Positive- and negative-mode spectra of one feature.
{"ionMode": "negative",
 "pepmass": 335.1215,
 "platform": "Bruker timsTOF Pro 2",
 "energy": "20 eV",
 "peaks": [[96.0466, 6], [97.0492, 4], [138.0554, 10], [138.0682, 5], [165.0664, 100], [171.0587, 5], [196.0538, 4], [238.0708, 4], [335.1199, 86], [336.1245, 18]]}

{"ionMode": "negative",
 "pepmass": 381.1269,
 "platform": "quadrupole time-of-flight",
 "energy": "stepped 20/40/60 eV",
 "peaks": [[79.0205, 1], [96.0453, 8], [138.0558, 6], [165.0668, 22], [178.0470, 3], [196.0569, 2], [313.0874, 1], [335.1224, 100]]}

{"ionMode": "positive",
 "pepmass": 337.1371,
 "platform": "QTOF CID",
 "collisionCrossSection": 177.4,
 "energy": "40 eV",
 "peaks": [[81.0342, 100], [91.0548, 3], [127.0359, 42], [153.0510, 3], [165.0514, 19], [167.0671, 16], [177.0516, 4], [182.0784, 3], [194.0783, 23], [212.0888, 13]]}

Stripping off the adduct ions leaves 336.1288 from 335.1215 as [M-H]-; 336.1287 from 381.1269 as [M+HCOO]-; 336.1298 from 337.1371 as [M+H]+.
FORMULA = C17H18F2N2O3
FRAGMENTS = from the [M+HCOO]- precursor, 335.1224 C17H17F2N2O3-, 178.0470 C10H6F2N-, 165.0668 C8H9N2O2-, 138.0558 C7H8NO2-, 96.0453 C5H6NO-
SMILES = O=C(CN1CC(O)CC1c1ccc(F)c(F)c1)NCc1ccco1
